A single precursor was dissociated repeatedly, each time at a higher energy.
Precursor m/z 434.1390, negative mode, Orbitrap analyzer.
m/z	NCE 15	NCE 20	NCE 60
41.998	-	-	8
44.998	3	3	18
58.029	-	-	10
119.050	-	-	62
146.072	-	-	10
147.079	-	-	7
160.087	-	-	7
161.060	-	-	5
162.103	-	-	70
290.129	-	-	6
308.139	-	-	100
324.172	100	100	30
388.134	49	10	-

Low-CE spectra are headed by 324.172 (C19H22N3O2-); high-CE spectra are headed by 308.139 (C18H18N3O2-).
ADDUCT	[M+HCOO]-
FRAGMENTS	388.134 C19H22N3O4S-; 324.172 C19H22N3O2-; 308.139 C18H18N3O2-; 162.103 C9H12N3-; 119.050 C8H7O-; 58.029 C2H4NO-
FORMULA	C19H23N3O4S
SMILES	N(C(=O)CCc1ccc(OC)cc1)c1cc2c(cc1C)N(C)S(=O)(=O)N2C
